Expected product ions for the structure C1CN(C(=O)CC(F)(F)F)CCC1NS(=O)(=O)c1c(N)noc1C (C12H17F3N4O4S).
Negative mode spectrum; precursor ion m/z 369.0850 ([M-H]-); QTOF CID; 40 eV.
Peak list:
data = [(189.085, 1.000, "C8H11F2N2O-"), (259.087, 0.483, "C9H15N4O3S-"), (169.079, 0.297, "C8H10FN2O-"), (163.055, 0.215, "C5H11N2O2S-"), (149.072, 0.157), (121.077, 0.105, "C7H9N2-"), (349.078, 0.094, "C12H15F2N4O4S-"), (124.088, 0.062), (194.073, 0.056), (64.970, 0.048, "HO2S-"), (174.068, 0.043), (111.019, 0.042)]
